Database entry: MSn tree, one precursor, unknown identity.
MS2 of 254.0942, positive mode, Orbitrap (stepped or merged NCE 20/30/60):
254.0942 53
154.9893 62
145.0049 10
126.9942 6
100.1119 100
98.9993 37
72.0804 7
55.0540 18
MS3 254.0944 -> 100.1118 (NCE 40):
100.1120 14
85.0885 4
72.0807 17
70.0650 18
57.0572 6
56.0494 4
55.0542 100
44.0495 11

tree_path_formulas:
C13H17ClNO2+ -(C7H3ClO2)-> C6H14N+
Adduct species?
[M+H-H2O]+
What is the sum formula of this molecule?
C13H18ClNO3
Structure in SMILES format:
CCN(CC(C)(C)O)C(=O)c1cc(Cl)ccc1O
